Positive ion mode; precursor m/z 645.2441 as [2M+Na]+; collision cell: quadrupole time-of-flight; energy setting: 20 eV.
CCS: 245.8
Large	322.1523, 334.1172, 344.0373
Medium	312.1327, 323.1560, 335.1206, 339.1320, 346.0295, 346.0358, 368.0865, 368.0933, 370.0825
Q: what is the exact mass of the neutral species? 311.1270. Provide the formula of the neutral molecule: C17H17N3O3.
